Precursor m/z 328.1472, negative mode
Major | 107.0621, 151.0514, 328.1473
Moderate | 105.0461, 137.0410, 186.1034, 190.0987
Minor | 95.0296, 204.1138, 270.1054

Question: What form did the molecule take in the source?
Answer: [M-H]-
Question: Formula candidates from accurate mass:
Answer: C13H23F4N3S (-1.2 ppm), C18H20FN3O2 (+1.6 ppm), C8H18F3N9O2 (+2.8 ppm), C12H25ClFN3O4 (+8.2 ppm); 39 CHNOPSFCl formulas within 10 ppm
Question: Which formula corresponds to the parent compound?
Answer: C18H20FN3O2
Question: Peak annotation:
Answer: 190.0987 C10H12N3O-, 186.1034 C11H12N3-, 151.0514 C7H7N2O2-, 137.0410 C8H6FO-, 105.0461 C6H5N2-
Question: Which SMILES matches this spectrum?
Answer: C1C(c2ccc(F)cc2)OC(C)CN1C(=O)c1n[nH]c2c1CCC2
Question: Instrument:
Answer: Bruker timsTOF Pro 2
Question: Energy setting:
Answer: 20/40/60 eV combined
Question: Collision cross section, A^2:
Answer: 183.8
